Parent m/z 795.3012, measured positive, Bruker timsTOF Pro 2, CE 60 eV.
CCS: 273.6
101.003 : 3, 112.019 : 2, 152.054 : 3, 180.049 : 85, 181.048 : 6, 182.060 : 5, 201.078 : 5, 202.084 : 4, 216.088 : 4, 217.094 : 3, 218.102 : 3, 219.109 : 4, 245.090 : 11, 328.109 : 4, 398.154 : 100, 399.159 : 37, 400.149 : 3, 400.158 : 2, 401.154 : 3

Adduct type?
[2M+H]+
Neutral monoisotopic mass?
397.1460
Which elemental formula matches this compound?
C21H23N3O3S
Structure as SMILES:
c1ccc2c(c1N1CCOC1=O)CCN(C(=O)c1sc(CC3CC3)nc1C)C2
